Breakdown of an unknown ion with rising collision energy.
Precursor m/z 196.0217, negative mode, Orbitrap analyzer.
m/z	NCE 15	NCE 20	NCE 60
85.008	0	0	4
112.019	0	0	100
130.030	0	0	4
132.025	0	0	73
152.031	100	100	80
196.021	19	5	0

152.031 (C8H4F2N-) dominates at low energy and 112.019 (C8H2N-) at high energy.
Adduct	[M-H]-
Formula	C9H5F2NO2
Smiles	c1(F)c(F)ccc2[nH]c(C(=O)O)cc12
Name	4,5-DIFLUORO-1H-INDOLE-2-CARBOXYLIC ACID
